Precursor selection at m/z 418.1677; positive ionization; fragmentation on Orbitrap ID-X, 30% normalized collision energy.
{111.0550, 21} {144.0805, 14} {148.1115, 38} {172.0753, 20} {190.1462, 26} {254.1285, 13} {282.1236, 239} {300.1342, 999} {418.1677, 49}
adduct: [M+H]+
neutral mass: 417.1601
formula: C23H20FN5O2
smiles: Cc1nc(-c2noc(-c3ccc(F)cc3)n2)cn1CC(=O)Nc1ccc2c(c1)CCC2
